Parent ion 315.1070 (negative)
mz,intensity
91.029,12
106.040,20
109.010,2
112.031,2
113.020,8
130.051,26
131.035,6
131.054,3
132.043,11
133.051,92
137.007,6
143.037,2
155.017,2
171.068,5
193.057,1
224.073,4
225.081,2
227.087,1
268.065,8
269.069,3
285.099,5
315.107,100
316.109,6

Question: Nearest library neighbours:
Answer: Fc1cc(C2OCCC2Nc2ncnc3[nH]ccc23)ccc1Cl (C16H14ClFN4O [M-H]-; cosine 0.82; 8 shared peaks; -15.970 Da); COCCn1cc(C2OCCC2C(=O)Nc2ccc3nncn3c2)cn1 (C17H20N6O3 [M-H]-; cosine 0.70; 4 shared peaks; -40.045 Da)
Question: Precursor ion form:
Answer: [M-H]-
Question: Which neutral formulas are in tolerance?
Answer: C11H20N6OS2 (+0.9 ppm), C16H14F2N4O (+2.2 ppm), C11H17FN6O2S (+7.9 ppm), C12H25ClO5S (+10.0 ppm); 54 CHNOPSFCl formulas within 10 ppm
Question: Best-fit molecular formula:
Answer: C16H14F2N4O
Question: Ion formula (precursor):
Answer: C16H13F2N4O-
Question: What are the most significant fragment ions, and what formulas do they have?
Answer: 268.065 C15H8F2N3-, 133.051 C6H5N4-, 113.020 C6H3F2-
Question: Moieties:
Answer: benzene ring; pyrimidine; aryl fluoride
Question: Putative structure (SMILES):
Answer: Fc1ccc(C2OCCC2Nc2ncnc3[nH]ccc23)cc1F
Question: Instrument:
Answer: Bruker timsTOF Pro 2
Question: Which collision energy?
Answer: 20/40/60 eV combined
Question: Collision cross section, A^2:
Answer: 193.5
